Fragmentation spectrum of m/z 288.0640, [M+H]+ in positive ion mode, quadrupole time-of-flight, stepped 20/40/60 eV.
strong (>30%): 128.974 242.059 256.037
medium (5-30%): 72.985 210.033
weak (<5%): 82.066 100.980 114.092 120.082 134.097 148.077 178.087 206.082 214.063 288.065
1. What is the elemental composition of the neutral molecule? C12H14ClNO5
2. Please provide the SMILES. COCC1(C(=O)O)CCCN1C(=O)c1ccc(Cl)o1
3. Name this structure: 1-(5-chlorofuran-2-carbonyl)-2-(methoxymethyl)pyrrolidine-2-carboxylic acid
